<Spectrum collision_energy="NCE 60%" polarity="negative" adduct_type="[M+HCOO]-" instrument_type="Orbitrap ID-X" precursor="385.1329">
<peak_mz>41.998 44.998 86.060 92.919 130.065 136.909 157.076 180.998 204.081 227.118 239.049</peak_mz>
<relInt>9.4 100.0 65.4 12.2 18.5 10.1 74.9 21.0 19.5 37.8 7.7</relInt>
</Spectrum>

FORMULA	C20H21ClN2O
FRAGMENTS	227.118 C14H15N2O-, 86.060 C4H8NO-, 41.998 CNO-
DIAGNOSTIC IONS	41.998 = cyanate
RDBE	11
CLASS	Organoheterocyclic compounds > Indoles and derivatives > Indoles
SMILES	CC(C)C(=O)NCC(c1ccccc1Cl)c1c[nH]c2ccccc12
NAME	N-[2-(2-chlorophenyl)-2-(1H-indol-3-yl)ethyl]-2-methylpropanamide
